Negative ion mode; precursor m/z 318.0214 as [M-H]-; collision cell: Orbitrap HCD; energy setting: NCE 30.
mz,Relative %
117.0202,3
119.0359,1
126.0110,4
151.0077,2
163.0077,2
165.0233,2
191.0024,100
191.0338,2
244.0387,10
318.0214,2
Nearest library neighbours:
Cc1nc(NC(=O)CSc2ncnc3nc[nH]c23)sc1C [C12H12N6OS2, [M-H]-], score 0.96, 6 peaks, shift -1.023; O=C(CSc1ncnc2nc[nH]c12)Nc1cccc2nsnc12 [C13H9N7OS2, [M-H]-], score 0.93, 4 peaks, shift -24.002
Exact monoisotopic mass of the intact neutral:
319.0295
Molecular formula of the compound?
C13H10ClN5OS
The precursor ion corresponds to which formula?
C13H9ClN5OS-
Which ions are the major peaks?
126.0110 C6H5ClN-
Annotation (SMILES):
O=C(CSc1ncnc2nc[nH]c12)Nc1ccccc1Cl
